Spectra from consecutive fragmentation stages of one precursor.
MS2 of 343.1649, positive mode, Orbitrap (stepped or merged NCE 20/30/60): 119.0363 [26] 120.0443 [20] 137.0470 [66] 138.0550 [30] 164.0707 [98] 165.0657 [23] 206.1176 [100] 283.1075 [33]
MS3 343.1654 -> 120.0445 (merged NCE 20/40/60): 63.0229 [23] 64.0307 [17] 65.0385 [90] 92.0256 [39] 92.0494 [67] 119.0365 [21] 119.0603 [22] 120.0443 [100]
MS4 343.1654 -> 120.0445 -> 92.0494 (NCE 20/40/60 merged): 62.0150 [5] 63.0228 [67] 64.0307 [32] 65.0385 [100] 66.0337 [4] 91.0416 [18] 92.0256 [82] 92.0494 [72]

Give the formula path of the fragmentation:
C19H23N2O4+ -(C12H17NO3)-> C7H6NO+ -(CO)-> C6H6N+
What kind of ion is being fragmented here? [M+H]+. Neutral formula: C19H22N2O4. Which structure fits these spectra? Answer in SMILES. CCOc1cc(C=NNc2ccccc2C(=O)O)ccc1OC(C)C.
